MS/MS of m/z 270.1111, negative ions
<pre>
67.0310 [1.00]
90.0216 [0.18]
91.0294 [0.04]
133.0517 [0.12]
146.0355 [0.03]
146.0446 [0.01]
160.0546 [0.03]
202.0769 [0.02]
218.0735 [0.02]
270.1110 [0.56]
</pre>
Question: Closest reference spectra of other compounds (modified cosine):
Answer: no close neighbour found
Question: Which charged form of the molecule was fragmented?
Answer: [M-H]-
Question: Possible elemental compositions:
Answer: C12H13N7O (+0.8 ppm), C17H15F2N (+4.1 ppm), C16H17NO3 (-9.1 ppm); 22 CHNOPSFCl formulas within 10 ppm
Question: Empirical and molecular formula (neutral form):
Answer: C12H13N7O
Question: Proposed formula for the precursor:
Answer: C12H12N7O-
Question: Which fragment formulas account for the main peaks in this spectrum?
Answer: 67.0310 C3H3N2-
Question: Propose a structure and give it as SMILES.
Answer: Cn1nnc2cc(C(=O)NCCn3ccnc3)cnc21
Question: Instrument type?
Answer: Bruker timsTOF Pro 2
Question: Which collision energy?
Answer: 20/40/60 eV combined
Question: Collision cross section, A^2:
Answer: 165.8
